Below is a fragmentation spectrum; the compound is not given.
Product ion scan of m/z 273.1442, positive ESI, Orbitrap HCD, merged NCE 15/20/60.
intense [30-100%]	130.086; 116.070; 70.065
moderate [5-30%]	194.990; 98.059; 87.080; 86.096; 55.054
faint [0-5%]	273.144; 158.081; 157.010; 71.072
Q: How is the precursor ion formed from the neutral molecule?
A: [M+H]+
Q: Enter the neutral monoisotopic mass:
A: 272.1372
Q: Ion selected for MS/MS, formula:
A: C12H21N2O5+
Q: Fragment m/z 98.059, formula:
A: C5H8NO+
Q: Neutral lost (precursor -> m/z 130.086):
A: C6H9NO3
Q: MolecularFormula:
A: C12H20N2O5
Q: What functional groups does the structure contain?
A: carboxylic acid; amide; methoxy; carbamate; pyrrolidine
Q: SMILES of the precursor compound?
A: COC(=O)NC(C(=O)N1CCCC1C(=O)O)C(C)C
